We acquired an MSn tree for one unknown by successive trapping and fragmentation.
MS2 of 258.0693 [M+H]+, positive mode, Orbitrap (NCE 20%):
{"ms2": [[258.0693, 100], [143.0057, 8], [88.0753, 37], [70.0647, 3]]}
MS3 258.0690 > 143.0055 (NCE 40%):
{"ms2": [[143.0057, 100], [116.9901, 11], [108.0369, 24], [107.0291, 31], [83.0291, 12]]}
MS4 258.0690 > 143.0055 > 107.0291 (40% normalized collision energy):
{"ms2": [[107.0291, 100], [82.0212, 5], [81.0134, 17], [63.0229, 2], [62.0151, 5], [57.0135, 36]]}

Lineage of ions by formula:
C12H14ClFNO2+ -(C5H9NO2)-> C7H5ClF+ -(ClH)-> C7H4F+
FORMULA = C12H13ClFNO2
SMILES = O=C(Cc1c(F)cccc1Cl)N1CC(CO)C1
